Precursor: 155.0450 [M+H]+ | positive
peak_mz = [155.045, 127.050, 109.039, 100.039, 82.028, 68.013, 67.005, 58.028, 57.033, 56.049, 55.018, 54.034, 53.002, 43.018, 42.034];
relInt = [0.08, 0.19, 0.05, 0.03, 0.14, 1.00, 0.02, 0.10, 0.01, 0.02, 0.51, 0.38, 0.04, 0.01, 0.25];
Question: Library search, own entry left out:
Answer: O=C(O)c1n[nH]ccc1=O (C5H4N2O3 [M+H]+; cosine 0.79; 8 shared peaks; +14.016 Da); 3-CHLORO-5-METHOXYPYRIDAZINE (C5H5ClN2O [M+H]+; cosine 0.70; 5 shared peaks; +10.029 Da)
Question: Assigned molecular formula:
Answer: C6H6N2O3
Question: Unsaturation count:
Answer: 5
Question: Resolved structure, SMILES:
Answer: COc1cnnc(C(=O)O)c1
Question: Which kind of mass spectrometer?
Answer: Orbitrap ID-X
Question: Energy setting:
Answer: NCE 45
